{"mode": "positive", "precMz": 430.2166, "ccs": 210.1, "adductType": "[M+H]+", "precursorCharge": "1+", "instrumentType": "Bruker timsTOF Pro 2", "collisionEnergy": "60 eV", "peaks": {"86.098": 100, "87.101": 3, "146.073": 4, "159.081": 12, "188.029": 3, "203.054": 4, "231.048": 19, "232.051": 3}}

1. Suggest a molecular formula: C23H31N3O3S
2. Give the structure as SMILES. CCN(CC)CC(=O)N1CCN(C(=O)c2cc(-c3ccc(OC)cc3)c(C)s2)CC1
